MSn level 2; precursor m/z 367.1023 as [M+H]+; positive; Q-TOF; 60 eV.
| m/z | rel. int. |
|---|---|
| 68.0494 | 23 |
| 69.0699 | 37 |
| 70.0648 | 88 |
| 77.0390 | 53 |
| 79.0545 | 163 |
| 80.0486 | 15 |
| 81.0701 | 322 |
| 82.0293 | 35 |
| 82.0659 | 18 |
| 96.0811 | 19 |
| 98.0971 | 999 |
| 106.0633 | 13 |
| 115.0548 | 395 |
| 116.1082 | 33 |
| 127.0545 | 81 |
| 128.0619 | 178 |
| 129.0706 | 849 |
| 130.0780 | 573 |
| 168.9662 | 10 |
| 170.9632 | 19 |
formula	C17H23BrN2O2
smiles	CC1CC(O)CN(C(=O)NC2CC(c3ccc(Br)cc3)C2)C1
